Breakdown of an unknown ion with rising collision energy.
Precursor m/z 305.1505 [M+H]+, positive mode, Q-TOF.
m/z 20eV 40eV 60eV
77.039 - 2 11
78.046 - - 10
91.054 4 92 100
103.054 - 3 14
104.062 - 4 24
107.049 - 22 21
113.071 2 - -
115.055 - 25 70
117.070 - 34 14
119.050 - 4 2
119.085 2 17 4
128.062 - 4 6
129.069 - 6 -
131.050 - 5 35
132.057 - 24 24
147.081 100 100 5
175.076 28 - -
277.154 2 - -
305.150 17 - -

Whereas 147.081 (C10H11O+) is the most intense fragment under gentle conditions, 91.054 (C7H7+) prevails under harsh ones.
1. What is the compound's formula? C16H20N2O4
2. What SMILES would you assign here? COc1cccc(C2(C(=O)N3CCC(O)(C(N)=O)C3)CC2)c1
3. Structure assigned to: 3-hydroxy-1-[1-(3-methoxyphenyl)cyclopropanecarbonyl]pyrrolidine-3-carboxamide
